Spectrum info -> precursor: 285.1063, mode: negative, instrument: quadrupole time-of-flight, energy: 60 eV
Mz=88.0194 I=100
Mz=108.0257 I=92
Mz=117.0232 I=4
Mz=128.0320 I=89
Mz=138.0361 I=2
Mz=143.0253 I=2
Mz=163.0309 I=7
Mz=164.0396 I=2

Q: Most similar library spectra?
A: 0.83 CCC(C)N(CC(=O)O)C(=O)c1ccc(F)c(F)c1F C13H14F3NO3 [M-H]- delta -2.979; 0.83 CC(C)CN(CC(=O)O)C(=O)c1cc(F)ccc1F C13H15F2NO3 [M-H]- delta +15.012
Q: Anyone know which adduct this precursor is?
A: [M-H]-
Q: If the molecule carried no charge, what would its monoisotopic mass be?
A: 286.1129
Q: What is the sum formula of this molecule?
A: C13H16F2N2O3
Q: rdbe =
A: 6
Q: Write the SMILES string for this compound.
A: CC(C)(C)C(NC(=O)c1ccc(C(F)F)nc1)C(=O)O
